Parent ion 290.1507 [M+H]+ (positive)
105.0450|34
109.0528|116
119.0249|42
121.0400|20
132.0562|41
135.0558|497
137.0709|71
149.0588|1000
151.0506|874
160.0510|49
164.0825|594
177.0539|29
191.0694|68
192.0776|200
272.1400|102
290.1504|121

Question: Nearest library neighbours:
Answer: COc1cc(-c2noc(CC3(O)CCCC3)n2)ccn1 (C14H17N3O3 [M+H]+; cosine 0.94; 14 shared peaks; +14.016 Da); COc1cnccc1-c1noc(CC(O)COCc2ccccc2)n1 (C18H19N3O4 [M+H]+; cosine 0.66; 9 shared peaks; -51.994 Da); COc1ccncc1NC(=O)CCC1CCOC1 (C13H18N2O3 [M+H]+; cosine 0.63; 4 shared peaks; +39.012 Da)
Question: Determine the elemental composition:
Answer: C15H19N3O3
Question: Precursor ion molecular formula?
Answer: C15H20N3O3+
Question: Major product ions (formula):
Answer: 192.0776 C9H10N3O2+, 164.0825 C8H10N3O+, 151.0506 C7H7N2O2+, 135.0558 C7H7N2O+, 109.0528 C6H7NO+
Question: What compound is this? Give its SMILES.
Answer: COc1cc(-c2noc(CC3(O)CCCCC3)n2)ccn1
Question: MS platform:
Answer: Bruker timsTOF Pro 2
Question: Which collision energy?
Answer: 40 eV
Question: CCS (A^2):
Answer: 173.3
